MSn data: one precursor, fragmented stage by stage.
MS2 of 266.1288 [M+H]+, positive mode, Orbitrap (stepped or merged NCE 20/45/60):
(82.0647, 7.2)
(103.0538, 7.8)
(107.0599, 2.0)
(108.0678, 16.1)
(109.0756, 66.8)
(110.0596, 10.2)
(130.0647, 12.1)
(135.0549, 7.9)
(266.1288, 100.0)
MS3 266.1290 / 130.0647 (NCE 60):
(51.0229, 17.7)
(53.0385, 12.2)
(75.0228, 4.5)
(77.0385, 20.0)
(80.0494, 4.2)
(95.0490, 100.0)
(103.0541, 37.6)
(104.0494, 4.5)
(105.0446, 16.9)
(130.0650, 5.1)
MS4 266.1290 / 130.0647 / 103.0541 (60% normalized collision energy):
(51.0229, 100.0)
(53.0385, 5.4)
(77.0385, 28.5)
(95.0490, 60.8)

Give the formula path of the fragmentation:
C16H16N3O+, minus C7H8N2O gives C9H8N+, minus CHN gives C8H7+
Q: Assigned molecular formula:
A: C16H15N3O
Q: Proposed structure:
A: Cc1ccncc1NC(=O)C(C)c1cccc(C#N)c1
